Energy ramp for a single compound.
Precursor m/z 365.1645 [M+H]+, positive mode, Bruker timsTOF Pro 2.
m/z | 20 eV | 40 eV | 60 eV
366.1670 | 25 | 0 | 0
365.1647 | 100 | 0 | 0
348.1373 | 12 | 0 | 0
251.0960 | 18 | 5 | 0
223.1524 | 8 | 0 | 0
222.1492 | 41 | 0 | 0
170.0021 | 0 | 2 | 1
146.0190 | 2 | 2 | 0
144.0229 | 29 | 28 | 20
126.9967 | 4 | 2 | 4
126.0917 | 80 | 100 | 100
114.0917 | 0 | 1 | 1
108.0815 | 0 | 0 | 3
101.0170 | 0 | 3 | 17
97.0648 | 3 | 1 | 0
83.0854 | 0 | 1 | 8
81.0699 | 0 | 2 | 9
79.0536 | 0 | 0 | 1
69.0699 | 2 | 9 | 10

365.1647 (C17H25N4O3S+) is most intense at low collision energy but is overtaken by 126.0917 (C7H12NO+) at high collision energy.
{"fragments": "348.1373 C17H22N3O3S+, 251.0960 C11H15N4OS+, 222.1492 C13H20NO2+, 144.0229 C4H6N3OS+, 126.0917 C7H12NO+, 101.0170 C3H5N2S+", "formula": "C17H24N4O3S", "smiles": "NC(=O)c1cnc(NC(=O)C2CCC(NC(=O)C3CCCC3)CC2)s1", "name": "2-(4-cyclopentaneamidocyclohexaneamido)-1,3-thiazole-5-carboxamide"}
